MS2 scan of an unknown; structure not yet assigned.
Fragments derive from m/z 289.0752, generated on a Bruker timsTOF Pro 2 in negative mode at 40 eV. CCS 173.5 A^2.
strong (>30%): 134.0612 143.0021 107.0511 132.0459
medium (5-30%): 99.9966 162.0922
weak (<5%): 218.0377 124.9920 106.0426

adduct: [M-H]-
formula: C15H15ClN2O2
name: 4-chloro-N-[(4S)-8-methyl-3,4-dihydro-2H-1-benzopyran-4-yl]-1H-pyrrole-2-carboxamide
smiles: Cc1cccc2c1OCCC2NC(=O)c1cc(Cl)c[nH]1
